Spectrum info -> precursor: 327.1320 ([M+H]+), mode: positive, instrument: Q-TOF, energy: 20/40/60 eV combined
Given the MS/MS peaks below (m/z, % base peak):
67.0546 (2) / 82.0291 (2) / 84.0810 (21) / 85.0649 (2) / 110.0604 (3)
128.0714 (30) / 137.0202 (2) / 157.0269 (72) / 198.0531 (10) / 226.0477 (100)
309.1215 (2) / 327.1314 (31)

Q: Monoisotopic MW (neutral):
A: 326.1242
Q: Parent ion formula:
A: C16H18F3N2O2+
Q: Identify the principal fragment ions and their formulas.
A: 226.0477 C11H7F3NO+; 198.0531 C10H7F3N+; 128.0714 C6H10NO2+; 110.0604 C6H8NO+; 84.0810 C5H10N+
Q: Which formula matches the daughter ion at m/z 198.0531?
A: C10H7F3N+
Q: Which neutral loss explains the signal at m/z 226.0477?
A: C5H11NO
Q: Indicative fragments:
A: 84.0810 = tetrahydropyridinium (piperidine type)
Q: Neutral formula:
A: C16H17F3N2O2
Q: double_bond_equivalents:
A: 8
Q: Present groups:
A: amide; alcohol; benzene ring; indole; piperidine; trifluoromethyl
Q: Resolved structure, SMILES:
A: Cn1c(C(=O)N2CCCC(O)C2)cc2cc(C(F)(F)F)ccc21
Q: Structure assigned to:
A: 1-[1-methyl-5-(trifluoromethyl)-1H-indole-2-carbonyl]piperidin-3-ol
